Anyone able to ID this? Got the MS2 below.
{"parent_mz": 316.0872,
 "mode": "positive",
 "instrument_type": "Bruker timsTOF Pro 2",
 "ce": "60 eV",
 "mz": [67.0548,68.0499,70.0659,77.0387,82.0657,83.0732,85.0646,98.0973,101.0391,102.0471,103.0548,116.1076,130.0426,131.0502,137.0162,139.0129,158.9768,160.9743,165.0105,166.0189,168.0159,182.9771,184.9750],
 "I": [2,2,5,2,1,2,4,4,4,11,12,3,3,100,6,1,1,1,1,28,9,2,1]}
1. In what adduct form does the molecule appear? [M+H]+
2. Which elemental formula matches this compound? C15H19Cl2NO2
3. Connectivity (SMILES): CN(CC1CCCO1)C1c2cc(Cl)cc(Cl)c2CC1O
